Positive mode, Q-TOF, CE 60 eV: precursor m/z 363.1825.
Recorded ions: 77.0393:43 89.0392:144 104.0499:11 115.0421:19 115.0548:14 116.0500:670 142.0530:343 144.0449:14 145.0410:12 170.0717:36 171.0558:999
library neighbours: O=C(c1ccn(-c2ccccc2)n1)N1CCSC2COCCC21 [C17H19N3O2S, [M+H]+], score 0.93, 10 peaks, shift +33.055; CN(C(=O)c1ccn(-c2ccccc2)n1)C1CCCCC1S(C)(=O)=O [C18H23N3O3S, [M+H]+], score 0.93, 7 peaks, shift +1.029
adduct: [M+H]+
candidate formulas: C21H22N4O2 (+2.6 ppm), C12H29Cl2FN6O (-3.2 ppm), C15H30ClF3N2S (-5.0 ppm), C18H23F5N2 (-8.1 ppm); 65 CHNOPSFCl formulas within 10 ppm
formula: C21H22N4O2
fragments: 171.0558 C10H7N2O+, 142.0530 C9H6N2+, 116.0500 C8H6N+, 89.0392 C7H5+, 77.0393 C6H5+
diagnostic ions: 77.0393 = phenyl
smiles: COc1cccc(N2CCN(C(=O)c3ccn(-c4ccccc4)n3)CC2)c1
